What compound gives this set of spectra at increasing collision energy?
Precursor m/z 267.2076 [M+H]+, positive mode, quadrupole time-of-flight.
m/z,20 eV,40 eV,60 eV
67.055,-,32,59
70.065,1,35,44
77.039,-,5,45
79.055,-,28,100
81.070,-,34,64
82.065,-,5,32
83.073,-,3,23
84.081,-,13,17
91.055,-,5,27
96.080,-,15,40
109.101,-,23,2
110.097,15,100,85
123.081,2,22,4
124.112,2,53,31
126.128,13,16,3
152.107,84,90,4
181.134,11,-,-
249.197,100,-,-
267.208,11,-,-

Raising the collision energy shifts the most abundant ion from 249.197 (C15H25N2O+) to 79.055 (C6H7+).
Question: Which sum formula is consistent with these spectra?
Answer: C15H26N2O2
Question: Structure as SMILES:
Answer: O=C(NCCC1(O)CCC1)N1CCCC(C2CC2)C1
